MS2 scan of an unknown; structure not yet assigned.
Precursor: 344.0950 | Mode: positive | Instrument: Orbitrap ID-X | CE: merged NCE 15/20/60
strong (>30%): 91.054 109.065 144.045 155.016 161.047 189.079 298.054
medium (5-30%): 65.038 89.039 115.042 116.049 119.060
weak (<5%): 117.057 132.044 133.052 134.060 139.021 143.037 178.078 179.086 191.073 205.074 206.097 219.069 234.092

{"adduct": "[M+H]+", "formula": "C18H17NO4S", "class": "Indolecarboxylic acids and derivatives", "smiles": "CCOC(=O)c1cc2ccccc2n1S(=O)(=O)c1ccc(C)cc1", "name": "NOD-IN-1"}
